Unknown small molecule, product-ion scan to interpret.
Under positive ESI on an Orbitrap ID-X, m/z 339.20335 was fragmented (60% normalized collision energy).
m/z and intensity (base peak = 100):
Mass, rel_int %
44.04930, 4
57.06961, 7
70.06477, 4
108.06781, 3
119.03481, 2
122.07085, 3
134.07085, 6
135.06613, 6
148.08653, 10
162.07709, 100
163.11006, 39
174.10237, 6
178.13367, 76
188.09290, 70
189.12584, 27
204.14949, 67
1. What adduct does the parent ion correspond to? [M+H]+
2. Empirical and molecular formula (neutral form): C17H22N8
3. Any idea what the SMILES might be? c12ncnc(N3CCN(c4ccc(C(C)(C)C)nn4)CC3)c1cn[nH]2
